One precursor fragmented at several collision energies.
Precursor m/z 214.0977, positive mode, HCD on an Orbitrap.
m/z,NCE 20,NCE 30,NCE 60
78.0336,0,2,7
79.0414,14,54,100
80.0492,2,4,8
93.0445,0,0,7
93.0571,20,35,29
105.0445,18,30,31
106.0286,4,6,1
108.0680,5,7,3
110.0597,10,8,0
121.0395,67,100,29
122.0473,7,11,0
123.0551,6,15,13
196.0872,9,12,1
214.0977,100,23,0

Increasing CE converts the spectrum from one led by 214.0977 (C12H12N3O+) to one led by 79.0414 (C5H5N+).
Which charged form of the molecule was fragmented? [M+H]+
Fragment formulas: 196.0872 C12H10N3+; 123.0551 C6H7N2O+; 122.0473 C6H6N2O+; 121.0395 C6H5N2O+; 105.0445 C6H5N2+; 93.0571 C6H7N+; 79.0414 C5H5N+
Provide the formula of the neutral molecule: C12H11N3O
What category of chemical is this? Pyridinecarboxylic acids and derivatives
What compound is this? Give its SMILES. n1ccc(C(=O)NNc2ccccc2)cc1
